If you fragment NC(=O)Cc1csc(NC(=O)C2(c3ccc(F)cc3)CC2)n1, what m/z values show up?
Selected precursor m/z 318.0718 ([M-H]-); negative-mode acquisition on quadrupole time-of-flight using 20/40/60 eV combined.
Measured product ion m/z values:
High at m/z 275.067; 203.063; 318.072.
Mid at m/z 135.062; 133.046; 195.029; 135.025.
Collision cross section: 176.6
